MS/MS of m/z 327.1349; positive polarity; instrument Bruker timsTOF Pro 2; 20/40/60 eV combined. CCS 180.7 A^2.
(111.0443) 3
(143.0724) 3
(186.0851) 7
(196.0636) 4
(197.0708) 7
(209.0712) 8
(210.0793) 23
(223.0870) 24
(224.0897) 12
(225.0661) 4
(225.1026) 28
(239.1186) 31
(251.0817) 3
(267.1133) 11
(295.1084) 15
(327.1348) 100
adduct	[M+H]+
candidate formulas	C11H15F5N6 (-0.7 ppm), C18H18N2O4 (+3.0 ppm), C10H22N4O6S (+5.0 ppm); 54 CHNOPSFCl formulas within 10 ppm
formula	C18H18N2O4
fragments	295.1084 C17H15N2O3+, 267.1133 C16H15N2O2+, 239.1186 C15H15N2O+, 225.1026 C14H13N2O+, 223.0870 C14H11N2O+, 210.0793 C13H10N2O+, 209.0712 C13H9N2O+, 197.0708 C12H9N2O+
rdbe	11
smiles	COC(=O)c1ccc(Cc2nc3ccc(C(C)C)cc3c(=O)[nH]2)o1
